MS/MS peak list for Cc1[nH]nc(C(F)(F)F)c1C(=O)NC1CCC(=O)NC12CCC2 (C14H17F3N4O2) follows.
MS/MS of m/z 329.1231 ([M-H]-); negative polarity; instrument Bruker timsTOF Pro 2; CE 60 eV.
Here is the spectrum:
152.0270(100) <C6H3FN3O->
132.0206(23)
111.0004(23)
76.0199(22)
199.0629(12) <C10H7N4O->
108.0457(8) <C6H6NO->
143.0613(7)
156.0568(6)
Ion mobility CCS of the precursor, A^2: 171.2
